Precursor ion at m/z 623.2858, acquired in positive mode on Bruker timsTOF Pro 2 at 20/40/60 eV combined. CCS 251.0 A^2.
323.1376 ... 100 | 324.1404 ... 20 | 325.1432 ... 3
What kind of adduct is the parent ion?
[2M+Na]+
Monoisotopic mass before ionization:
300.1474
Determine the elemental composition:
C17H20N2O3
Q: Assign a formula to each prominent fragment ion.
323.1376 C17H20N2NaO3+
